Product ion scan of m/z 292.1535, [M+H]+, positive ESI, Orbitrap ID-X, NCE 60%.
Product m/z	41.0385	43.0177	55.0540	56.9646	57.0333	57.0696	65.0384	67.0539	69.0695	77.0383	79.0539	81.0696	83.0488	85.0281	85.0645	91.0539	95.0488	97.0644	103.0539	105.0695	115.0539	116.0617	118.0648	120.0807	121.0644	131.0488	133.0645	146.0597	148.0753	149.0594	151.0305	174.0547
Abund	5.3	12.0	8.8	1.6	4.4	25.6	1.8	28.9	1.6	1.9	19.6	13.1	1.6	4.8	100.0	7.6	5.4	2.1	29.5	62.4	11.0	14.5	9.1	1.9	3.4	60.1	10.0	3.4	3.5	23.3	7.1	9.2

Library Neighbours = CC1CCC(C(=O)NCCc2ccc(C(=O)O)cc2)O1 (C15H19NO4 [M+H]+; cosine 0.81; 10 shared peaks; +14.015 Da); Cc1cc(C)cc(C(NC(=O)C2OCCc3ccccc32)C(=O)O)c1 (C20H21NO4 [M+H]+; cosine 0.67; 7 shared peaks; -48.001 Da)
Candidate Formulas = C11H22ClN5O2 (+0.1 ppm), C10H22N5O3P (+0.7 ppm), C14H23F2NOS (-2.1 ppm), C16H21NO4 (-2.9 ppm), C7H20F3N7S (+3.2 ppm); 8 CHNOPSFCl formulas within 5 ppm
Formula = C16H21NO4
